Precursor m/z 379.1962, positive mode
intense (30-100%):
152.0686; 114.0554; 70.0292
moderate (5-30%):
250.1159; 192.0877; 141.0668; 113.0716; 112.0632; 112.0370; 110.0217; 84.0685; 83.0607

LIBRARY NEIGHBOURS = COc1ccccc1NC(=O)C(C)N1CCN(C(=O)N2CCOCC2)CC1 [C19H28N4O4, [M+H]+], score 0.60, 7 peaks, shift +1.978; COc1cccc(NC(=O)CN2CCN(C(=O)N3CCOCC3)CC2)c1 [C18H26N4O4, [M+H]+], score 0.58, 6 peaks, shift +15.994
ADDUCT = [M+H]+
FORMULA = C16H25F3N4O3
FRAGMENTS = 250.1159 C10H15F3N3O+, 192.0877 C8H11F3N2+, 152.0686 C6H9F3N+, 114.0554 C5H8NO2+, 110.0217 C3H3F3N+, 84.0685 C4H8N2+, 83.0607 C4H7N2+, 70.0292 C3H4NO+
NAME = 3-[4-(morpholine-4-carbonyl)piperazin-1-yl]-1-(2,2,2-trifluoroethyl)piperidin-2-one
SMILES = N1(C2CCCN(CC(F)(F)F)C2=O)CCN(C(=O)N2CCOCC2)CC1
INSTRUMENT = Bruker timsTOF Pro 2
COLLISION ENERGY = 60 eV
CCS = 187.2
